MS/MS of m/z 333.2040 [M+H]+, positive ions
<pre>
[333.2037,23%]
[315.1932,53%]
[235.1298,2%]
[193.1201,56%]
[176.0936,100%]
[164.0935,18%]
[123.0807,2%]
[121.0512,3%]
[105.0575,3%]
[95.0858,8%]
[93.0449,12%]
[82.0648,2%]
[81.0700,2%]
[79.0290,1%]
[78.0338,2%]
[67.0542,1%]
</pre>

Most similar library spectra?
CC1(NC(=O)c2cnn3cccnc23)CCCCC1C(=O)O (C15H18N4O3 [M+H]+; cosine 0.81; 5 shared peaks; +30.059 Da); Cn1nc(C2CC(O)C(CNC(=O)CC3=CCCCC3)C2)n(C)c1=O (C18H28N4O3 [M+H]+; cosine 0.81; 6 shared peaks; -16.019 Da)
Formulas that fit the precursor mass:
C16H24N6O2 (+2.0 ppm), C13H28N6O2S (-8.2 ppm), C14H23F3N6 (+9.3 ppm); 27 CHNOPSFCl formulas within 10 ppm
Formula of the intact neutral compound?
C16H24N6O2
Give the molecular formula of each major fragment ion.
315.1932 C16H23N6O+; 193.1201 C8H13N6+; 176.0936 C8H10N5+; 164.0935 C7H10N5+; 121.0512 C5H5N4+; 95.0858 C7H11+
Q: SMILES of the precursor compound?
CN(C)c1ccc2nnc(CNC(=O)CC3(O)CCCCC3)n2n1
Can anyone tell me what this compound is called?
N-{[6-(dimethylamino)-[1,2,4]triazolo[4,3-b]pyridazin-3-yl]methyl}-2-(1-hydroxycyclohexyl)acetamide
MS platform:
Bruker timsTOF Pro 2
CE:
20/40/60 eV combined
Collision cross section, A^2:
182.0
